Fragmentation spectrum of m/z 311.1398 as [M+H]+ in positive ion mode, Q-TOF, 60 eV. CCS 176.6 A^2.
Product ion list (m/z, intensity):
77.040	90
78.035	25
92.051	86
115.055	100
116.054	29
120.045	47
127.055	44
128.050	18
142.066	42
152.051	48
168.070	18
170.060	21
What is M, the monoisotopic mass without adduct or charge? 310.1317
What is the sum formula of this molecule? C18H18N2O3
What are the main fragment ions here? 115.055 C9H7+, 92.051 C6H6N+, 77.040 C6H5+
Structure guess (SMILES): O=C(O)c1cc(C(=O)N(CC2CCC2)c2ccccc2)ccn1
